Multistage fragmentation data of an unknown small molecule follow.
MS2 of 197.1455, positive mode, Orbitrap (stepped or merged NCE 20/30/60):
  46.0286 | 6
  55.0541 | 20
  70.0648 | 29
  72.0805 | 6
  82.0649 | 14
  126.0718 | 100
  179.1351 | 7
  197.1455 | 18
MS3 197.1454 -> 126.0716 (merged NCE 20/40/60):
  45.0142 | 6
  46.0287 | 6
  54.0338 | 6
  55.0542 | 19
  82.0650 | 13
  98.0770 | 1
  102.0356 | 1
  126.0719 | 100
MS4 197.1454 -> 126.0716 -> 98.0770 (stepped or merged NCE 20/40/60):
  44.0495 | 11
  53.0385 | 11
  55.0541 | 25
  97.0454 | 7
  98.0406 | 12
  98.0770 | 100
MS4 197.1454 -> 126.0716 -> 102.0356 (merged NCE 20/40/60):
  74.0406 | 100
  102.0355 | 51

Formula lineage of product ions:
C9H18BN2O2+ -(C4H9N)-> C5H9BNO2+ -(CO)-> C4H9BNO+
1. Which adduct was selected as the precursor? [M+H-H2O]+
2. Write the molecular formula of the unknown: C9H19BN2O3
3. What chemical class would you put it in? Carboxylic acids and derivatives / Amino acids, peptides, and analogues
4. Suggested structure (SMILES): CC(C)C(N)C(=O)N1CCCC1B(O)O
5. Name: Talabostat
